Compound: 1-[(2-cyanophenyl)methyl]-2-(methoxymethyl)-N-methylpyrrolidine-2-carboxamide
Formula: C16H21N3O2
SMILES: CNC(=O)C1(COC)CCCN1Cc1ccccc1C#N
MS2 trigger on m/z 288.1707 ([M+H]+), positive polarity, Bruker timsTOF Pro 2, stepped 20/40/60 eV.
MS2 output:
|m/z|интенсивность|
|-----|-----|
|89.039|11|
|98.060|4|
|113.084|4|
|116.050|58|
|169.078|4|
|180.081|3|
|197.108|9|
|199.124|7|
|225.103|3|
|229.135|100|
|256.146|4|
|288.172|8|
CCS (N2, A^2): 166.3
